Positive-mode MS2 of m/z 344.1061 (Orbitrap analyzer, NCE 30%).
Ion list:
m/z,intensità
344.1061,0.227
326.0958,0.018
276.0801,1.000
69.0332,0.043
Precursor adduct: [M+H]+. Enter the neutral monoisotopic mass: 343.0991. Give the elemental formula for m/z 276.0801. C13H14N3O2S+. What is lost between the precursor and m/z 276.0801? C4H4O. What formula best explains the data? C17H17N3O3S. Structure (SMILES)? Cc1sc(NC(=O)C2CC2)nc1-c1ccc2c(c1)N(C)C(=O)CO2.
